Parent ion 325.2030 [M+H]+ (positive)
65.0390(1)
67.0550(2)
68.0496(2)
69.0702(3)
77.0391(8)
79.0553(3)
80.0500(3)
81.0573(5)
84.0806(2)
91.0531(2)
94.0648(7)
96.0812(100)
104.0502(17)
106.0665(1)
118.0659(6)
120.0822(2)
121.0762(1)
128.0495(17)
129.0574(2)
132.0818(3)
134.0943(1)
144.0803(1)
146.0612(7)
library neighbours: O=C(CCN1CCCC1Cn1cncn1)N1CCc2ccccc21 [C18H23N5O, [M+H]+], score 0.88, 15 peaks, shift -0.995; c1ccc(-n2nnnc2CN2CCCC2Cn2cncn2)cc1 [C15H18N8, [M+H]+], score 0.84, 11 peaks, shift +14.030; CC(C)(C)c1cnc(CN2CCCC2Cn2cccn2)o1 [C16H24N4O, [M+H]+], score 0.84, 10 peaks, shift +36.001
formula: C19H24N4O
smiles: O=C(CCN1CCCC1Cn1cccn1)N1CCc2ccccc21
name: 1-(2,3-dihydro-1H-indol-1-yl)-3-{2-[(1H-pyrazol-1-yl)methyl]pyrrolidin-1-yl}propan-1-one
instrument: Bruker timsTOF Pro 2
collision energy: 60 eV
ccs: 177.1
